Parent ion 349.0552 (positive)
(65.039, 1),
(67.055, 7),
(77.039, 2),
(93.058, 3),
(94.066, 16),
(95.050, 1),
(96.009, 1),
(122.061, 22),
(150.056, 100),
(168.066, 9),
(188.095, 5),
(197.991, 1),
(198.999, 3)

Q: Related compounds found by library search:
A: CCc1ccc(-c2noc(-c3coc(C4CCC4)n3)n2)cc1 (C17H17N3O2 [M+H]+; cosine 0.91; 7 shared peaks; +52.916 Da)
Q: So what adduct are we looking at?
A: [M+H]+
Q: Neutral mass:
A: 348.0473
Q: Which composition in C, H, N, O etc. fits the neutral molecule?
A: C16H17BrN2O2
Q: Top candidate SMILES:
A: Cc1cc(Br)ccc1N(C)C(=O)c1coc(CC2CC2)n1
Q: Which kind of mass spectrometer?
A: Bruker timsTOF Pro 2
Q: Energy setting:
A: 40 eV
Q: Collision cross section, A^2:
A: 174.5
